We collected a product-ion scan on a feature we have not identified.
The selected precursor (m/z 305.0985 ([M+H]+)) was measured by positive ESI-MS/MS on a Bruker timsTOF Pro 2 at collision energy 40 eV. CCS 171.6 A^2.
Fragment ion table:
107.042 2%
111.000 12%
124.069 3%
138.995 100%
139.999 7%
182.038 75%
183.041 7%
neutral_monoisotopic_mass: 304.0902
Q: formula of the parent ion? C12H16ClF2N4O+
Identify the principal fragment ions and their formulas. 182.038 C9H9ClNO+, 138.995 C7H4ClO+, 124.069 C3H8F2N3+
Suggest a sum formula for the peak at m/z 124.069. C3H8F2N3+
m/z 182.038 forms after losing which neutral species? C3H7F2N3
Deduce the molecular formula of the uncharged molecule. C12H15ClF2N4O
How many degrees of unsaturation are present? 6
Contained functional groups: amide; guanidine; benzene ring; aryl chloride
Structure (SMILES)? NC(=NCCNC(=O)c1ccc(Cl)cc1)NCC(F)F
